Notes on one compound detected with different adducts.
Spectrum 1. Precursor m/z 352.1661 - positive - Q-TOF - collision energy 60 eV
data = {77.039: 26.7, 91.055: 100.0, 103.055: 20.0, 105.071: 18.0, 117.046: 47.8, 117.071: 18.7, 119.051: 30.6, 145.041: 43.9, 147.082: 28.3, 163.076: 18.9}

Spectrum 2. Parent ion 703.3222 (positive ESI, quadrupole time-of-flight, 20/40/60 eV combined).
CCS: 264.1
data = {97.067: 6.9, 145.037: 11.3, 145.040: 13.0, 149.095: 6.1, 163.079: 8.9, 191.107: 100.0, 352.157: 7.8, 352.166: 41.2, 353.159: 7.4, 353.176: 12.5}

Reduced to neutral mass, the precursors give 351.1588 from 352.1661 as [M+H]+, 351.1575 from 703.3222 as [2M+H]+.
1. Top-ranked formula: C20H21N3O3
2. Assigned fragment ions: from the [2M+H]+ precursor, 352.166 C20H22N3O3+, 191.107 C12H15O2+, 149.095 C10H13O+, 145.040 C8H5N2O+
3. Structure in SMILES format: c12ccc(C(=O)NCc3cc4c(cc3OCC)CC(C)O4)cc1nc[nH]2
